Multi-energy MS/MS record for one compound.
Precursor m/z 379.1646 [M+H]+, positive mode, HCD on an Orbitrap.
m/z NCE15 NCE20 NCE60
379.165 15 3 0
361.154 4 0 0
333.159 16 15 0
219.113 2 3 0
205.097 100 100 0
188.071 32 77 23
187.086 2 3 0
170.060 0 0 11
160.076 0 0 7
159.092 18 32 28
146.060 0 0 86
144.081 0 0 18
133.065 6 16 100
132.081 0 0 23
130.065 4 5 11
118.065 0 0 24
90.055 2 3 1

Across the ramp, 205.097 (C11H13N2O2+) is the base peak at the low end and 133.065 (C9H9O+) at the high end.
Exercise: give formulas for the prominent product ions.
333.159 C21H21N2O2+; 205.097 C11H13N2O2+; 188.071 C11H10NO2+; 170.060 C11H8NO+; 159.092 C10H11N2+; 146.060 C9H8NO+; 144.081 C10H10N+; 133.065 C9H9O+
Q: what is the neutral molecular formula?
C22H22N2O4
Report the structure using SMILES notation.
O=C(CCc1ccc2c(c1)CCO2)NC(Cc1c[nH]c2ccccc12)C(=O)O
